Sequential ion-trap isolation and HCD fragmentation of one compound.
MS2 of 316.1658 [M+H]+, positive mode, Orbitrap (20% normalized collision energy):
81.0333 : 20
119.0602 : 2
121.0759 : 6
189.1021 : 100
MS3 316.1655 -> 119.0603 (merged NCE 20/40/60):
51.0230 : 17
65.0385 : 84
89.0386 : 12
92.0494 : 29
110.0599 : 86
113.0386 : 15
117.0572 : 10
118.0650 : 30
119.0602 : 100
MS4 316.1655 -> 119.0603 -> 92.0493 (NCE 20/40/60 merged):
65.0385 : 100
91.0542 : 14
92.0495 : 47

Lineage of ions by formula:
C17H22N3O3+ -(C10H15NO3)-> C7H7N2+ -(CHN)-> C6H6N+
1. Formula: C17H21N3O3
2. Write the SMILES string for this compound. O=C(NC1CCOCC1)N(Cc1ccccn1)Cc1ccco1
